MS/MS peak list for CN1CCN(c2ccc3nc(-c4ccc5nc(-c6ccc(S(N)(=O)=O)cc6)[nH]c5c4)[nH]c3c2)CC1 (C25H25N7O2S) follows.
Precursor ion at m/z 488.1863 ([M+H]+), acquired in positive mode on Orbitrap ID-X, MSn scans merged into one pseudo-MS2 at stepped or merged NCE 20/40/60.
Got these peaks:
{"peak_list": [[58.065, 36, "C3H8N+"], [70.065, 23, "C4H8N+"], [72.081, 15, "C4H10N+"], [87.044, 22], [106.065, 10], [130.086, 14], [131.060, 11], [133.076, 15], [309.113, 7, "C20H13N4+"], [349.132, 10], [350.140, 6, "C22H16N5+"], [351.148, 38], [408.207, 23, "C25H24N6+"], [431.129, 38, "C22H19N6O2S+"], [488.187, 100, "C25H26N7O2S+"]]}
